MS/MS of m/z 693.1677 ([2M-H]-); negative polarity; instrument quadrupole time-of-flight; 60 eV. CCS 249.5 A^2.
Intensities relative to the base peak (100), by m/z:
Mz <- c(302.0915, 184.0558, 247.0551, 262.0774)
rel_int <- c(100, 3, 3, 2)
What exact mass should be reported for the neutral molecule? 347.0882
Which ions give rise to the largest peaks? 302.0915 C16H11F3N3-
Neutral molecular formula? C17H12F3N3O2
Best-matching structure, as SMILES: Cn1cc(C=Cc2cc(C(=O)O)c3ccc(F)cc3n2)c(C(F)F)n1
